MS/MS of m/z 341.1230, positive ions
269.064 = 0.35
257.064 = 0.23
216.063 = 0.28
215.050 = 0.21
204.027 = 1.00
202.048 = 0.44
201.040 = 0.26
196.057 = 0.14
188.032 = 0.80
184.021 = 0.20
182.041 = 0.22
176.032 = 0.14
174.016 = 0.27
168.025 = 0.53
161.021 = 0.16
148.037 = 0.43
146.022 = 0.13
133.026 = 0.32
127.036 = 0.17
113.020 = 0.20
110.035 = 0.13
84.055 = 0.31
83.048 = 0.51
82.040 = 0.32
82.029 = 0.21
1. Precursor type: [M+H]+
2. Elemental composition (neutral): C15H15F3N4O2
3. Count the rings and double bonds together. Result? 9
4. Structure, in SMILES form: Cn1nncc1C(=O)N1CC(C)(C)Oc2ccc(C(F)(F)F)cc21
5. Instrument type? Bruker timsTOF Pro 2
6. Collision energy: 60 eV
7. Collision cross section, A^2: 172.6
